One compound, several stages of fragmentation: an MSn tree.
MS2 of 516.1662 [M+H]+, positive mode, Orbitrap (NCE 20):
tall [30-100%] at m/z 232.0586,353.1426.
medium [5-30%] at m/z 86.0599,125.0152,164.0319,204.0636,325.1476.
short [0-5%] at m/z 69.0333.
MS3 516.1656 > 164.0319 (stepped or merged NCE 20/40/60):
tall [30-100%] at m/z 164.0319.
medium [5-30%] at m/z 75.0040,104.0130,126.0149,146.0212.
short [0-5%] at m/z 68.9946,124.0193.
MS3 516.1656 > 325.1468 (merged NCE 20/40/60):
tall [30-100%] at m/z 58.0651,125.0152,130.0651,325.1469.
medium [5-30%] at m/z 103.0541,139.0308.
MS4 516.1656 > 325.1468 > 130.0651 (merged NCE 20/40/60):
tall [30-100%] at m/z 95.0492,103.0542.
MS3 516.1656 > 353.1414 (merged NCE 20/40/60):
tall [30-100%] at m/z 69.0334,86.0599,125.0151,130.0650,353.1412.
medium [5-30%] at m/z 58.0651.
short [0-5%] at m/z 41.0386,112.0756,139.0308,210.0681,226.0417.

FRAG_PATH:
C27H26ClF3N3O2+ -(C21H21ClN2O)-> C6H5F3NO+
C27H26ClF3N3O2+ -(C7H4F3NO2)-> C20H22ClN2+ -(C11H14ClN)-> C9H8N+
C27H26ClF3N3O2+ -(C6H4F3NO)-> C21H22ClN2O+
Q: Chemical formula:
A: C27H25ClF3N3O2
Q: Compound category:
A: Stilbenes
Q: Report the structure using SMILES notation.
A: CC(NC(=O)C(C)(C)Oc1ccc(C(F)(F)F)cn1)C(Cc1ccc(Cl)cc1)c1cccc(C#N)c1
